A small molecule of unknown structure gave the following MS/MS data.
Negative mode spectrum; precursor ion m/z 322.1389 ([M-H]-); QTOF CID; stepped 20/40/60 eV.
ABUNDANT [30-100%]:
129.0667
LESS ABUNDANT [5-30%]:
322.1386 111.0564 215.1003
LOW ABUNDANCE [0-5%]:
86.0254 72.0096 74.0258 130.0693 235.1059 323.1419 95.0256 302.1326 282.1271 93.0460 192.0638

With [M-H]- as the ion type, we get M = 322.1389 + 1.0073 = 323.1462.
Elemental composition C13H20F3N3O3 (+1.5 ppm, RDBE 4), picked from 36 formulas within 10 ppm.
Sub-formulas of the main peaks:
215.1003 C10H13F2N2O-, loss of C3H6FNO2
129.0667 C5H9N2O2-, loss of C8H10F3NO
111.0564 C5H7N2O-, loss of C8H12F3NO2
86.0254 C3H4NO2-, loss of C10H15F3N2O
72.0096 C2H2NO2-, loss of C11H17F3N2O
Formula C13H20F3N3O3 - structure NC(=O)C1CN(C(=O)NC(C2CCCC2)C(F)(F)F)CCO1.
